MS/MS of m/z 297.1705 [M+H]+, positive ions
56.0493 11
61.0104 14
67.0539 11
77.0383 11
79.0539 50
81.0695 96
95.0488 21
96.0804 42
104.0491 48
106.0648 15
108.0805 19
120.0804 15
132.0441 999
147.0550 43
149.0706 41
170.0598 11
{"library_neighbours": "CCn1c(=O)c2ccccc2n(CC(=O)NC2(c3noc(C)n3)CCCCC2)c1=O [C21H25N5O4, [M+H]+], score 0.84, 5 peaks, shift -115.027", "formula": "C17H20N4O", "smiles": "O=C(Nc1cccc(Cn2ccnc2)c1)N1C2CCC1CC2", "instrument": "Orbitrap ID-X", "collision_energy": "60% (normalized)"}
